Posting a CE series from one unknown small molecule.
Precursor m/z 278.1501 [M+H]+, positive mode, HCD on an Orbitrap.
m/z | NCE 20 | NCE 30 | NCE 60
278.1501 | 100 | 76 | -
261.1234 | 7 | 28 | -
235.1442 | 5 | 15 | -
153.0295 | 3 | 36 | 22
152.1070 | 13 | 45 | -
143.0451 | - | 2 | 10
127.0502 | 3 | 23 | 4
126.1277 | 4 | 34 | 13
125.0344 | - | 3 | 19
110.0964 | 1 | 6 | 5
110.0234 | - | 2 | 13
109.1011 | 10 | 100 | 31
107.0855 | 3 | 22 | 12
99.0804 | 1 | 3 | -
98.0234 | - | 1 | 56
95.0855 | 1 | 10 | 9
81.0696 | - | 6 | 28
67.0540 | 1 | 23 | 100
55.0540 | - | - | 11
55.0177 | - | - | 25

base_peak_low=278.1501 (C14H20N3O3+); base_peak_high=67.0540 (C5H7+)
What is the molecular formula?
C14H19N3O3
Molecular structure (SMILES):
CC1(C)CC2CN(C(=O)Cc3cc(=O)[nH]c(=O)[nH]3)CC21
